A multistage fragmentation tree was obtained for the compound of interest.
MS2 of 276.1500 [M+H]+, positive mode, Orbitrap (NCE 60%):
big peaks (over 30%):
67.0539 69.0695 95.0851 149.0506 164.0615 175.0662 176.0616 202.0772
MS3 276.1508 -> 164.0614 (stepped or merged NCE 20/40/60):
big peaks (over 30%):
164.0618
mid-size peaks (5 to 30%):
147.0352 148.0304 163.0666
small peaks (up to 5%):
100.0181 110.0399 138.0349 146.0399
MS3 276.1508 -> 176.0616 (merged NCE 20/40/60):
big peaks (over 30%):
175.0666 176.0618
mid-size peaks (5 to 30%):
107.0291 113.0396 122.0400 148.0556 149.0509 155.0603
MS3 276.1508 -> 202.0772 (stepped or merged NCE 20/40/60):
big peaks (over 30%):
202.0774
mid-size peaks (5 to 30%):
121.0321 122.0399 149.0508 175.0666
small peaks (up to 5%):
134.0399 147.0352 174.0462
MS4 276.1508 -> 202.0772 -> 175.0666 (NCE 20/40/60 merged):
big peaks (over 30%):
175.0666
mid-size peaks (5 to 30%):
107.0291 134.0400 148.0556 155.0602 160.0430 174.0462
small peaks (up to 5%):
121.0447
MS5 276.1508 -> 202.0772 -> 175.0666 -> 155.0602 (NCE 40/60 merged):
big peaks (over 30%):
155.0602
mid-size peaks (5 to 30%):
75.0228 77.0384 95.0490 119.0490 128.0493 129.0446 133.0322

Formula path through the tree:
C15H19FN3O+ -(C7H12O)-> C8H7FN3+
C15H19FN3O+ -(C6H12O)-> C9H7FN3+
C15H19FN3O+ -(C4H10O)-> C11H9FN3+ -(CHN)-> C10H8FN2+ -(FH)-> C10H7N2+
- Assigned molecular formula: C15H18FN3O
- What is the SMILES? CC1(C)CCC(CNc2ncnc3ccc(F)cc23)O1
- Structure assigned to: N-[(5,5-dimethyloxolan-2-yl)methyl]-6-fluoroquinazolin-4-amine
